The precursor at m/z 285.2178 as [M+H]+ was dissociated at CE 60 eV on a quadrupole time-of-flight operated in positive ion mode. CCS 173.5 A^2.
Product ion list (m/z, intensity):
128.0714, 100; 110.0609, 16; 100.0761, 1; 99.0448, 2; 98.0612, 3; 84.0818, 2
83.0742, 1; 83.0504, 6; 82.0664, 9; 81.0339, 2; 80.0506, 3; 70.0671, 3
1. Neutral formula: C15H28N2O3
2. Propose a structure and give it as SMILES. CC(C)CN(CC(C)C)C(=O)CN1CCC(C(=O)O)C1
